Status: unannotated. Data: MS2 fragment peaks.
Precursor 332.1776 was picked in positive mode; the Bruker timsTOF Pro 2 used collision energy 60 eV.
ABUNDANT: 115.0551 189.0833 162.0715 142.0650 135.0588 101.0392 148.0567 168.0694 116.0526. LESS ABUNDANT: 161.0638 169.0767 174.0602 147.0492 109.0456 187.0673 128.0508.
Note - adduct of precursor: [M+H]+. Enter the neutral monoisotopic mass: 331.1696. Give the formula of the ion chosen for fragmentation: C18H23FN3O2+. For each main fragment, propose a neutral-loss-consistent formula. 189.0833 C11H10FN2+; 187.0673 C11H8FN2+; 174.0602 C10H7FN2+; 148.0567 C9H7FN+; 147.0492 C9H6FN+; 109.0456 C7H6F+. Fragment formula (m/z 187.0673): C11H8FN2+. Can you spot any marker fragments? 109.0456 = fluorobenzyl. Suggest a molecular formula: C18H22FN3O2. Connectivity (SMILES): CCOCC1(C(=O)NC(C)c2ccc(-n3cccn3)c(F)c2)CC1.
